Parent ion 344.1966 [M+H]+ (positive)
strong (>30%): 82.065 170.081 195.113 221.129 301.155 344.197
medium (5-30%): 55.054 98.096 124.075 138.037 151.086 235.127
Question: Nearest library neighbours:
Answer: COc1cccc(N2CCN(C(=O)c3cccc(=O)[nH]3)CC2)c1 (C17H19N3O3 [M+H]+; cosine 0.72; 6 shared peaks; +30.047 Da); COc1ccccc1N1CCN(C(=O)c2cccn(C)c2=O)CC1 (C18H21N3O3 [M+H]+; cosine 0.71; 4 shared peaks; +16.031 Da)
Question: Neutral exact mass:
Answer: 343.1896
Question: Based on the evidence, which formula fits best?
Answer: C19H25N3O3
Question: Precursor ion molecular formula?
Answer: C19H26N3O3+
Question: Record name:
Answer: 1-(2-METHOXYPHENYL)-4-[5-METHYL-2-(PROPAN-2-YL)-1,3-OXAZOLE-4-CARBONYL]PIPERAZINE
Question: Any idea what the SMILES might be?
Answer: COc1ccccc1N1CCN(C(=O)c2nc(C(C)C)oc2C)CC1
Question: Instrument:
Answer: Orbitrap ID-X
Question: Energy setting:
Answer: merged NCE 20/30/60
